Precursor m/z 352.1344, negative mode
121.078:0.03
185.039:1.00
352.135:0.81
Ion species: [M-H]-. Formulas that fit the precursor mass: C16H23N3O4S (+2.1 ppm), C14H25FNO6P (+3.7 ppm), C13H25Cl2N5O2 (+8.9 ppm), C21H23NO2S (-9.3 ppm); 65 CHNOPSFCl formulas within 10 ppm. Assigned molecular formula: C16H23N3O4S. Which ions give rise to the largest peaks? 185.039 C7H9N2O2S-; 121.078 C7H9N2-. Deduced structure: CN(C)c1ccc(S(=O)(=O)N2C(C(=O)O)CC3CCCCC32)cn1. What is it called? 1-{[6-(dimethylamino)pyridin-3-yl]sulfonyl}-octahydro-1H-indole-2-carboxylic acid. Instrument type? Bruker timsTOF Pro 2. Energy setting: 20 eV. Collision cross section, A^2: 185.3.
